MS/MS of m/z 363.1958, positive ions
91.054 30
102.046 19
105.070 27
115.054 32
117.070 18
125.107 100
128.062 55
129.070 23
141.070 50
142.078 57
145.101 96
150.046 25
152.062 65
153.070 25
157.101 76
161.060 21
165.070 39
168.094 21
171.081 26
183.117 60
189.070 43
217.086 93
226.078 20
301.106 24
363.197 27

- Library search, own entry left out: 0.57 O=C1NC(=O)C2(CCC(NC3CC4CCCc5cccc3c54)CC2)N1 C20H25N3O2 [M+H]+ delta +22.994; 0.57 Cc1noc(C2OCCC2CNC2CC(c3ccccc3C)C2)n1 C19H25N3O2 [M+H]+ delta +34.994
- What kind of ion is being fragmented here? [M+H-2H2O]+
- Based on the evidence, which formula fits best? C24H30O5
- Best-matching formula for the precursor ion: C24H27O3+
- Compound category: Lipids and lipid-like molecules > Fatty Acyls > Fatty alcohols
- Candidate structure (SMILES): CC#CCC(C)C(O)C=CC1C(O)CC2Oc3c(CCCC(=O)O)cccc3C21
- Exam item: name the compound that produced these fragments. beraprost
- Which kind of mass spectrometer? Orbitrap ID-X, MSn scans merged into one pseudo-MS2
- Collision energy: NCE 20/30/40/60 merged
